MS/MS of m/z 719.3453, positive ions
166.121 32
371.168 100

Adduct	[2M+Na]+
Formula	C15H23F3N4O2
Instrument	Bruker timsTOF Pro 2
Collision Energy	60 eV
Ccs	255.5
